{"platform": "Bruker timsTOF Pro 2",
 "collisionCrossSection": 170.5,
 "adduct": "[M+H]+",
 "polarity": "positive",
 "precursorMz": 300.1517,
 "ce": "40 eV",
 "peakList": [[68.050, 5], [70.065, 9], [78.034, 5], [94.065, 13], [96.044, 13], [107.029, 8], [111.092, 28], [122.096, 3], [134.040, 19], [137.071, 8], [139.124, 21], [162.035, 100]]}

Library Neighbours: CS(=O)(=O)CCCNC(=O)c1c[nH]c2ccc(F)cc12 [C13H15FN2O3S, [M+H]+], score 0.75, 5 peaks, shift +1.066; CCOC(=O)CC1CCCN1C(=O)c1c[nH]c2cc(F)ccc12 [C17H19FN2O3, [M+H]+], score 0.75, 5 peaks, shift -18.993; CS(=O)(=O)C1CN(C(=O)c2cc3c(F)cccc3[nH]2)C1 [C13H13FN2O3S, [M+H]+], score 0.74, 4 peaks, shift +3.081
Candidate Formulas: C14H19F2N3O2 (-0.4 ppm), C9H25N5O2S2 (-1.8 ppm), C17H18FN3O (+3.5 ppm), C10H26N3O3PS (+3.9 ppm), C12H24F2NO3P (-5.9 ppm); 25 CHNOPSFCl formulas within 10 ppm
Formula: C17H18FN3O
Smiles: O=C(c1cc2c(F)cccc2[nH]1)N1CCC(N2CC=CC2)C1
Name: 2-[3-(2,5-dihydro-1H-pyrrol-1-yl)pyrrolidine-1-carbonyl]-4-fluoro-1H-indole
